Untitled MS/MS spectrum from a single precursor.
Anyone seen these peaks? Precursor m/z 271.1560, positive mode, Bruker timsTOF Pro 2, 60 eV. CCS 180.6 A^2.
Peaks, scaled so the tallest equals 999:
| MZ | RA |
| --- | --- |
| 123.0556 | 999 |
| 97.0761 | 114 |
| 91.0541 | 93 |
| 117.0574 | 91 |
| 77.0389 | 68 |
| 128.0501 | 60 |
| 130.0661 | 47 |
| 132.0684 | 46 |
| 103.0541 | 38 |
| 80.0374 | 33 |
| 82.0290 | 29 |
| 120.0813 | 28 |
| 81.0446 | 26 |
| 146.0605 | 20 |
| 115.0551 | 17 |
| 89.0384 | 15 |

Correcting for [M+H]+, the parent compound comes out at 271.1560 - 1.0073 = 270.1487 Da.
At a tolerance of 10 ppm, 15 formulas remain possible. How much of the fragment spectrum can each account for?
C7H20ClFN8 +1.4 ppm, 63%
C12H19FN4O2 -1.8 ppm, 94%
C15H18N4O +2.5 ppm, 100%
C13H23N2O2P -3.7 ppm, 92%
C14H23ClN2O -4.3 ppm, 81%
Highest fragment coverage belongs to C15H18N4O, which deviates by +2.5 ppm and has RDBE 9.
Fragment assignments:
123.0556 C6H7N2O+, loss of C9H12N2
117.0574 C8H7N+, loss of C7H12N3O
97.0761 C5H9N2+, loss of C10H10N2O
91.0541 C7H7+, loss of C8H12N4O; benzyl/tropylium
77.0389 C6H5+, loss of C9H14N4O; phenyl
Q: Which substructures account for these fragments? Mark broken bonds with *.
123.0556 *C(=O)c1cc(C)nn1C
97.0761 *c1cc(C)nn1C
Answer: 1,3-dimethyl-N-(1,2,3,4-tetrahydroisoquinolin-7-yl)-1H-pyrazole-5-carboxamide; C15H18N4O; Cc1cc(C(=O)Nc2ccc3c(c2)CNCC3)n(C)n1
